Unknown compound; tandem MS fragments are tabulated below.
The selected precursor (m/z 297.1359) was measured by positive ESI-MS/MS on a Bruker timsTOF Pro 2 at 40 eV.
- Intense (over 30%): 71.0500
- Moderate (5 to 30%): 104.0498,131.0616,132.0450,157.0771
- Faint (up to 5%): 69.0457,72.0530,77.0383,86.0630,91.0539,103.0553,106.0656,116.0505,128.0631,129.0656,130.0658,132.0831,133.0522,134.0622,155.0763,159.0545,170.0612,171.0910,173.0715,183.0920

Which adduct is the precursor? [M+H]+. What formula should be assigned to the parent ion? C16H17N4O2+. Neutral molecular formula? C16H16N4O2. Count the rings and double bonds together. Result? 11. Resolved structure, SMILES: c1ccc(C(c2nc(C3CCCO3)no2)n2cccn2)cc1. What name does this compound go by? 3-(oxolan-2-yl)-5-[phenyl(1H-pyrazol-1-yl)methyl]-1,2,4-oxadiazole.
